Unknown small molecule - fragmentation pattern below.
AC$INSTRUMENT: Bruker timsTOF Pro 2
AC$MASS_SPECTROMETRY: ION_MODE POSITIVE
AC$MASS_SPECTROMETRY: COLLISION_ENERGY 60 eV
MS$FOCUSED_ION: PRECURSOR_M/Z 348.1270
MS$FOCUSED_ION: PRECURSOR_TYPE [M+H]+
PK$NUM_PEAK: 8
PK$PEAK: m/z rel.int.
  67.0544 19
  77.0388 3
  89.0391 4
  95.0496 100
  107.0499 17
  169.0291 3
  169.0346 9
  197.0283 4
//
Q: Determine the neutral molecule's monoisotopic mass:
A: 347.1191
Q: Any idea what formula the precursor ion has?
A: C18H22NO4S+
Q: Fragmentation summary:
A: 107.0499 C7H7O+; 95.0496 C6H7O+; 67.0544 C5H7+
Q: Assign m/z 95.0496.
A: C6H7O+
Q: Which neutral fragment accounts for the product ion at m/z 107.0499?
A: C11H15NO3S
Q: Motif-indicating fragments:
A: 77.0388 = phenyl
Q: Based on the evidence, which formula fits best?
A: C18H21NO4S
Q: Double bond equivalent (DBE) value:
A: 9
Q: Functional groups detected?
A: amide, benzene ring, furan
Q: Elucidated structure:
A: Cc1ccc(S(C)(=O)=O)cc1C(=O)N(C1CC1)C(C)c1ccco1
